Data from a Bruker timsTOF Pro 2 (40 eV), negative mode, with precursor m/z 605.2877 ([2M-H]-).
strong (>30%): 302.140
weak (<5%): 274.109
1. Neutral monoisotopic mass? 303.1471
2. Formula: C17H21NO4
3. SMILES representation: O=C(O)C1(O)CCN(C(=O)C2(c3ccccc3)CCC2)CC1
